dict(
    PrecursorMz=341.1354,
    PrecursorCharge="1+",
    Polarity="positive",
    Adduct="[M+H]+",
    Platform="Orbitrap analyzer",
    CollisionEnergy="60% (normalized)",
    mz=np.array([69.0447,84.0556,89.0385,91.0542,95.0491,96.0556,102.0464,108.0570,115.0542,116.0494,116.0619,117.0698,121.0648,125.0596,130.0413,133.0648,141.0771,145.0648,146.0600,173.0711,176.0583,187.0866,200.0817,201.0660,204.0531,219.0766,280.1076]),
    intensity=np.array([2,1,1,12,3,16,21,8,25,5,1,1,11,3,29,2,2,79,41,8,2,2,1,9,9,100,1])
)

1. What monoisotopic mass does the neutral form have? 340.1284
2. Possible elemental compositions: C8H17F5N6O3 (-0.3 ppm), C16H16N6O3 (-0.8 ppm), C24H20S (-1.3 ppm), C21H21FOS (-4.7 ppm); 35 CHNOPSFCl formulas within 5 ppm
3. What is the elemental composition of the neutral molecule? C16H16N6O3
4. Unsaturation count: 12
5. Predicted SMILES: COc1cccc(-c2cc(C(=O)Nc3cnn(CC(N)=O)c3)[nH]n2)c1
